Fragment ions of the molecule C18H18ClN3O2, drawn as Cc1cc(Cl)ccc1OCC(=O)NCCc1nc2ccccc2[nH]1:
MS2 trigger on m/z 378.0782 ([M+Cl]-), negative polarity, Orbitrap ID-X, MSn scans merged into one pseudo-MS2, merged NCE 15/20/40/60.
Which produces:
s (> 30 %) at m/z 342.1013 [C18H17ClN3O2-], 141.0110 [C7H6ClO-], 198.0326 [C9H9ClNO2-], 284.0958 [C16H15ClN3-], 131.0608 [C8H7N2-].
m (5–30 %) at m/z 160.0875 [C9H10N3-], 140.0269 [C7H7ClN-].
w (≤ 5 %) at m/z 143.0612 [C9H7N2-], 378.0781, 172.0874 [C10H10N3-].
